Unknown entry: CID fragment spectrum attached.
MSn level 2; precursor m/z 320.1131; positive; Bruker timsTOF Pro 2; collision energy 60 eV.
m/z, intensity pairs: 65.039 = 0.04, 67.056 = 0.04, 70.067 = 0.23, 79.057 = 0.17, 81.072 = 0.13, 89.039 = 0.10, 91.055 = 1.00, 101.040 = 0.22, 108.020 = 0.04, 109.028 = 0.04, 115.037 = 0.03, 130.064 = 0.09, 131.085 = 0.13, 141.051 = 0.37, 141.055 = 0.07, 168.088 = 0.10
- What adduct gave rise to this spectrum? [M+H]+
- From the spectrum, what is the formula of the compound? C14H19F2NO3S
- SMILES: c1cc(C(F)F)ccc1CS(=O)(=O)NC1CCCCC1O
